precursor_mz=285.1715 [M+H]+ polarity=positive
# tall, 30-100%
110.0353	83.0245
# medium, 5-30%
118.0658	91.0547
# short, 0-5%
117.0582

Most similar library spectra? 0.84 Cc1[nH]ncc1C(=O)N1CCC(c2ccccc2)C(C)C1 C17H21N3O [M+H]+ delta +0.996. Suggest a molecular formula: C16H20N4O. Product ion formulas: 118.0658 C8H8N+, 117.0582 C8H7N+, 110.0353 C4H4N3O+, 91.0547 C7H7+. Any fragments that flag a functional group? 91.0547 = benzyl/tropylium. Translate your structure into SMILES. c1ccc2c(c1)C(C(C)(C)C)CN2C(=O)c1cnn(C)n1. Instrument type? Bruker timsTOF Pro 2. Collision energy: 60 eV. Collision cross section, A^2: 164.3.
